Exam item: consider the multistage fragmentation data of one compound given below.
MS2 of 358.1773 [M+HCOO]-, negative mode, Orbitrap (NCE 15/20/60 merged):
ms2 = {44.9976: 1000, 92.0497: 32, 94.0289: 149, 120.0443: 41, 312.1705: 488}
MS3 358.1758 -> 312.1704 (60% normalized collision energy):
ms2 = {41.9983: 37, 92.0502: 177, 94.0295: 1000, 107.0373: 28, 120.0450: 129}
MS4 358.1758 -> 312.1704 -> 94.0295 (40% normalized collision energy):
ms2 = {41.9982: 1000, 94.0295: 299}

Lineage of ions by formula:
C19H24N3O4- -(CH2O2)-> C18H22N3O2- -(C13H18N2O)-> C5H4NO-
1. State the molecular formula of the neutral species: C18H23N3O2
2. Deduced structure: Cc1cccc(CNC(=O)c2ccc(=O)n(CCN(C)C)c2)c1
3. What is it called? 1-[2-(DIMETHYLAMINO)ETHYL]-N-[(3-METHYLPHENYL)METHYL]-6-OXO-1,6-DIHYDROPYRIDINE-3-CARBOXAMIDE
